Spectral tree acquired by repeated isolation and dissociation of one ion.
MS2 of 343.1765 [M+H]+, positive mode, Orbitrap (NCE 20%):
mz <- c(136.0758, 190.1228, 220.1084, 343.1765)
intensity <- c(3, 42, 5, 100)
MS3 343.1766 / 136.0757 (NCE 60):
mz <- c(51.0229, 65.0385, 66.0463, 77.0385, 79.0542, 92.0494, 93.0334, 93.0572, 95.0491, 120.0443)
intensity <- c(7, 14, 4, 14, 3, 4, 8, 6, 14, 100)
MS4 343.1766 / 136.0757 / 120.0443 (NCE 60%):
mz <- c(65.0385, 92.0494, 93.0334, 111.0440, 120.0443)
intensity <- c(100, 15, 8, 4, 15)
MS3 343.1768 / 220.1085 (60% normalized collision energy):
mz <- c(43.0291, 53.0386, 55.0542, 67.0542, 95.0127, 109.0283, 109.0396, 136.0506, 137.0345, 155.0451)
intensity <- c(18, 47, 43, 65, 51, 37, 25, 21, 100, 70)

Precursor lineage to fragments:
C18H23N4O3+, minus C10H13N3O2 gives C8H10NO+, minus CH4 gives C7H6NO+
C18H23N4O3+, minus C7H9NO gives C11H14N3O2+
State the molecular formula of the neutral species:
C18H22N4O3
Output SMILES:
c1ccc(OC)c(N2CCC(NC(=O)c3ccc(=O)n(C)n3)CC2)c1
